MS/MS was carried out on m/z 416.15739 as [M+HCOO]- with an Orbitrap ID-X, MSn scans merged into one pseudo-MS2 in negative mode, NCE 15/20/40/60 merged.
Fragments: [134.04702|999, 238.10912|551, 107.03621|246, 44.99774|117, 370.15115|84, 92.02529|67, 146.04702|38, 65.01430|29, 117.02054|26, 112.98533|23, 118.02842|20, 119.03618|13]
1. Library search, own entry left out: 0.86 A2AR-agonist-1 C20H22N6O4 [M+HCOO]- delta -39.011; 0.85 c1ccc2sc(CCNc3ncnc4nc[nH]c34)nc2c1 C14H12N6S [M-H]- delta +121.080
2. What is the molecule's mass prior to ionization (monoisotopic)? 371.1594
3. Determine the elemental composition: C18H21N5O4
4. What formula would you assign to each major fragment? 370.15115 C18H20N5O4-, 146.04702 C6H4N5-, 134.04702 C5H4N5-
5. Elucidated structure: OCC1OC(n2cnc3c(NCCc4ccccc4)ncnc32)C(O)C1O
